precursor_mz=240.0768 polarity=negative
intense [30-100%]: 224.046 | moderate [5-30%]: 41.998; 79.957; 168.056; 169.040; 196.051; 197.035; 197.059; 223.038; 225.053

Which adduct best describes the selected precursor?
[M-H]-
Exact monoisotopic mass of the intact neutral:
241.0851
Formulas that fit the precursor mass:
C8H11F4N3O (+1.0 ppm), C6H16FN5S2 (+4.0 ppm), C13H11N3O2 (-4.4 ppm); 6 CHNOPSFCl formulas within 5 ppm
Which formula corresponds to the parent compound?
C13H11N3O2
Determine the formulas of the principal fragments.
224.046 C12H6N3O2-; 197.059 C11H7N3O-; 196.051 C11H6N3O-; 168.056 C10H6N3-; 41.998 CNO-
How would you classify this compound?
Indoles and derivatives / Indolines
Functional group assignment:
lactam, methoxy, benzene ring, imidazole
Elucidated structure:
COc1ccc2c(c1)C(=Cc1cnc[nH]1)C(=O)N2
MS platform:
Orbitrap ID-X
Collision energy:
NCE 60
